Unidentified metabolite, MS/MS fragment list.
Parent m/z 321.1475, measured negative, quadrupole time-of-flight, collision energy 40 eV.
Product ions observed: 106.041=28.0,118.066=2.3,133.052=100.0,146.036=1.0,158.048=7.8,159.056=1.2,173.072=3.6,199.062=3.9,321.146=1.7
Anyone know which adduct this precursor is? [M-H]-
So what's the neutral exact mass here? 322.1542
Label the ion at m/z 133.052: C6H5N4-
Loss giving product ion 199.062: C7H10N2
What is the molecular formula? C17H18N6O
Substructure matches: lactam; aniline nitrogen; nitrile; pyridine; pyrimidine
In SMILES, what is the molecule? Cc1cc(C#N)nc(NCC2CC(=O)N(C)C2c2ccncc2)n1
